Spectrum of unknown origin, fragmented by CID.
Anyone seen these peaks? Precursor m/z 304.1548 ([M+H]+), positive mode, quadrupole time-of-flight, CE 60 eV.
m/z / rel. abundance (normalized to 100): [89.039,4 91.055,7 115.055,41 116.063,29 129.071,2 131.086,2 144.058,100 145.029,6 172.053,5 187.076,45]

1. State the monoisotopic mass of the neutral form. 303.1471
2. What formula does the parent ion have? C17H22NO4+
3. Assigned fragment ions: 187.076 C12H11O2+; 144.058 C10H8O+; 116.063 C9H8+; 115.055 C9H7+; 91.055 C7H7+
4. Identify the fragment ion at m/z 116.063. C9H8+
5. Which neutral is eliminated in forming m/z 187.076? C5H11NO2
6. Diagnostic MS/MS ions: 91.055 = benzyl/tropylium
7. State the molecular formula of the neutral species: C17H21NO4
8. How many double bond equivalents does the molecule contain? 8
9. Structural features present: amide, alcohol, benzene ring, pyrrolidine, furan
10. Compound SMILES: CC(C)c1ccc2occ(C(=O)N3CC(O)CC3CO)c2c1
